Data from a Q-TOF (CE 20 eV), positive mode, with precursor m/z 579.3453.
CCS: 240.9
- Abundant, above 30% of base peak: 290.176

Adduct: [2M+H]+
Formula: C17H23NO3
Rdbe: 7
